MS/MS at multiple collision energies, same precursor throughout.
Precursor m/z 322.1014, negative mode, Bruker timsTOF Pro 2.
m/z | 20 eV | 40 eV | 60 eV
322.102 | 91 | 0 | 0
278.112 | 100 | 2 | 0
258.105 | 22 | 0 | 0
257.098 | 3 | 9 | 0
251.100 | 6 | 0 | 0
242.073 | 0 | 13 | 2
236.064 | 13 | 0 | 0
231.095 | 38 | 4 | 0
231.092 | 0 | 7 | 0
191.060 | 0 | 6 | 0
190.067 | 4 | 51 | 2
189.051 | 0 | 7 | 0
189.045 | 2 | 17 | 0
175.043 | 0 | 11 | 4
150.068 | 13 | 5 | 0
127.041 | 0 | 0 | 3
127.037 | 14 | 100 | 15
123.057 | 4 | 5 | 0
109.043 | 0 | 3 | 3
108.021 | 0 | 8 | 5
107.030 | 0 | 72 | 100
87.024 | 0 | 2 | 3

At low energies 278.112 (C14H14F2N3O-) dominates the spectrum; 107.030 (C7H4F-) does so at high energies.
{"adduct": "[M-H]-", "formula": "C15H15F2N3O3", "smiles": "Cc1cc(F)c(C(=O)Nc2cnn(C(C)(C)C(=O)O)c2)cc1F", "name": "2-[4-(2,5-difluoro-4-methylbenzamido)-1H-pyrazol-1-yl]-2-methylpropanoic acid"}
